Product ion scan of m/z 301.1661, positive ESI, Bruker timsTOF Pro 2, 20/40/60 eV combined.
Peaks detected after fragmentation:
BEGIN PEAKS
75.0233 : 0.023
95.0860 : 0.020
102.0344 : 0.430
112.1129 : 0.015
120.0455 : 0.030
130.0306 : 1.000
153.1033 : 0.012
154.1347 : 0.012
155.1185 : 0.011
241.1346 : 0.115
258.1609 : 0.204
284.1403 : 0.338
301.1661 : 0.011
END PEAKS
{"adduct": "[M+H]+", "formula": "C16H20N4O2", "smiles": "CC1CCCN(C(=O)c2ccc(-c3ncon3)cc2)C1CN"}
